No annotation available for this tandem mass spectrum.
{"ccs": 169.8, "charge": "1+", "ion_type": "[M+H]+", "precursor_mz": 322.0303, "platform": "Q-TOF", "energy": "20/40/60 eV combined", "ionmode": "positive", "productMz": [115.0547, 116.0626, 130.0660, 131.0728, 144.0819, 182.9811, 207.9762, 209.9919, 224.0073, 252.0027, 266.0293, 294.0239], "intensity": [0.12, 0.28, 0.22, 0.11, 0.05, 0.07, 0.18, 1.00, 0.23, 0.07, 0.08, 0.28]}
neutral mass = 321.0225
fragments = 252.0027 C11H11BrNO+; 224.0073 C10H11BrN+; 209.9919 C9H9BrN+; 207.9762 C9H7BrN+; 131.0728 C9H9N+; 130.0660 C9H8N+; 116.0626 C9H8+; 115.0547 C9H7+
formula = C12H12BrN5O
smiles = O=C(Cn1cnnn1)N1CCc2cccc(Br)c2C1
